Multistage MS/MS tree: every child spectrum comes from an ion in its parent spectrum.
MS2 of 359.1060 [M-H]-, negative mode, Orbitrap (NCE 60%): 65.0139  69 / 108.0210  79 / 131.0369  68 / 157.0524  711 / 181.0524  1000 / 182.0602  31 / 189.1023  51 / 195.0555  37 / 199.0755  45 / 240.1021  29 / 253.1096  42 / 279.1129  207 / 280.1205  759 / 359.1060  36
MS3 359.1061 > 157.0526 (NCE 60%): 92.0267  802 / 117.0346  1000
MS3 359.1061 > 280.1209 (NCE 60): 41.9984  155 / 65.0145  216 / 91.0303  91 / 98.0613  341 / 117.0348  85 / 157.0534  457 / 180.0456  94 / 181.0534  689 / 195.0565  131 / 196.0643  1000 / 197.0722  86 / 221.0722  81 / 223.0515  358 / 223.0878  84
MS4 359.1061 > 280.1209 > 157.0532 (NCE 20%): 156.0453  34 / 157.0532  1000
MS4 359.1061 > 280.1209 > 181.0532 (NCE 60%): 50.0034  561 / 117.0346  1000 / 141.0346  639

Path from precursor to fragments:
C18H19N2O4S- -(C8H12NO3S)-> C10H7NO-
Formula	C18H20N2O4S
Smiles	COc1ccc(S(=O)(=O)Nc2cccc(N3CCCCC3=O)c2)cc1
